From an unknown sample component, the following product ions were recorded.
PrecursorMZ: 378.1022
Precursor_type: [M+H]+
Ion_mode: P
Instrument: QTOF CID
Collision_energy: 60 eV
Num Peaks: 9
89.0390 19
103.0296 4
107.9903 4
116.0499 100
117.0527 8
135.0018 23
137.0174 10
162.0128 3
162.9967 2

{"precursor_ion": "C19H16N5O2S+", "fragments": "162.0128 C7H4N3S+, 137.0174 C6H5N2S+, 135.0018 C6H3N2S+, 116.0499 C8H6N+, 89.0390 C7H5+", "formula": "C19H15N5O2S", "rdbe": "15", "groups": "amide; lactam; nitrile; benzene ring; pyridine; thiazole", "smiles": "N#Cc1ccc(CN2CCC(NC(=O)c3nc4cccnc4s3)C2=O)cc1"}
